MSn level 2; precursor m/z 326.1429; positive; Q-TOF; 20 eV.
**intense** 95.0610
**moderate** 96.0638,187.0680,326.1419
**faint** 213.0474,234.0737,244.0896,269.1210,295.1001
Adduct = [M+H]+
Neutral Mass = 325.1350
Precursor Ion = C14H18F2N5O2+
Fragments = 295.1001 C13H13F2N4O2+
Neutral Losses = CH5N (methylamine) to 295.1001
Formula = C14H17F2N5O2
Rdbe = 8
Groups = urea; pyridine; pyrazole
Smiles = CN(Cc1cnn(C)c1)C(=O)Nc1cccc(OCC(F)F)n1
